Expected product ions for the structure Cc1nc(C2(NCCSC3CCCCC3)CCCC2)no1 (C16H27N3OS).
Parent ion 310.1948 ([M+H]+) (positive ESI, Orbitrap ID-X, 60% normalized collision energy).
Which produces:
m/z: 61.0103 | I: 100 C2H5S+; m/z: 55.0540 | I: 41 C4H7+; m/z: 83.0851 | I: 38 C6H11+
